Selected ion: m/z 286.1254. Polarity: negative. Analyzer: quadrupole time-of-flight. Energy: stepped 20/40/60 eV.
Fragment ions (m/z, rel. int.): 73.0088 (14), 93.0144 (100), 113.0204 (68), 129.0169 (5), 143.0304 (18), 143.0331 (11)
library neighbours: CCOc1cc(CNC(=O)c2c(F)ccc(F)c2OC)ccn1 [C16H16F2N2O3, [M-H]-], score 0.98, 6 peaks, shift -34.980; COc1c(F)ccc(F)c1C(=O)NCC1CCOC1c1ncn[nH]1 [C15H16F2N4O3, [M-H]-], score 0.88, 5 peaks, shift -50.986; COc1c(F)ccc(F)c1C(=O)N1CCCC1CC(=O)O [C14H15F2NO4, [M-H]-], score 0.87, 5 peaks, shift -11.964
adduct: [M-H]-
formula: C14H19F2NO3
groups: amide; alcohol; methoxy; benzene ring; aryl fluoride
smiles: COc1c(F)ccc(F)c1C(=O)NCCC(O)C(C)C
